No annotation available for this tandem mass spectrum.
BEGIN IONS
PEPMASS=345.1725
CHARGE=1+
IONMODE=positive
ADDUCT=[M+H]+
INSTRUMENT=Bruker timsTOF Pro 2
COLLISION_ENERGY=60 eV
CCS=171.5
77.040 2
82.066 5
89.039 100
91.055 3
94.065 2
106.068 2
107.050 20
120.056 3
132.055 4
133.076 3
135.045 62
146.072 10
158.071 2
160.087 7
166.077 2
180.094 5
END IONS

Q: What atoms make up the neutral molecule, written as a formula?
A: C18H21FN4O2
Q: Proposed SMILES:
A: c1(N2CC(F)CC2CN(C)C(=O)c2cccc(CO)c2)ccncn1
Q: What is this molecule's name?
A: N-{[(2S,4S)-4-fluoro-1-(pyrimidin-4-yl)pyrrolidin-2-yl]methyl}-3-(hydroxymethyl)-N-methylbenzamide
